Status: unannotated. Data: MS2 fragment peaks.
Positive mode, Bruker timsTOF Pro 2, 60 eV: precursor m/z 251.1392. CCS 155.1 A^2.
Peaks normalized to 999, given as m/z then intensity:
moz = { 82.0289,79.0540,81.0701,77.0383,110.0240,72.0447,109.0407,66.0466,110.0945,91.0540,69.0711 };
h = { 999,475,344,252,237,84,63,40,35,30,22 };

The [M+H]+ assignment implies a neutral mass of 251.1392 - 1.0073 = 250.1319 Da.
Candidates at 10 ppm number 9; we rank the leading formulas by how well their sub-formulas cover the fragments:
C13H18N2O3 +0.7 ppm, 99%
C11H15FN6 -9.2 ppm, 87%
C7H19N6O2P +4.8 ppm, 76%
Alternative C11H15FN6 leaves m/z 110.0240 unexplained; C13H18N2O3 annotates it as C5H4NO2+.
The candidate C13H18N2O3 wins on explained fragment intensity; error +0.7 ppm, RDBE 6.
Fragment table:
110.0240 C5H4NO2+, loss of C8H15NO
109.0407 C5H5N2O+, loss of C8H14O2
82.0289 C4H4NO+, loss of C9H15NO2
81.0701 C6H9+, loss of C7H10N2O3
79.0540 C6H7+, loss of C7H12N2O3
77.0383 C6H5+, loss of C7H14N2O3
72.0447 C3H6NO+, loss of C10H13NO2
Substructures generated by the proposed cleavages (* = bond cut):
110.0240 *C(=O)c1cc(C)no1
82.0289 *c1cc(C)no1
81.0701 *C1CCCCC1*
79.0540 *C1CCCCC1*
All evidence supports C13H18N2O3 with the connectivity Cc1cc(C(=O)N2CCOC3CCCCC32)on1.
